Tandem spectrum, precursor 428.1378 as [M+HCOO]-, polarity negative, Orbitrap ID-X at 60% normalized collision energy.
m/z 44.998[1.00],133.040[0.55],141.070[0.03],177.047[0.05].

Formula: C21H22ClN3O2
Smiles: n1(CCNC(=O)C2(c3ccc(Cl)cc3)CCCC2)cc(-c2ccco2)cn1
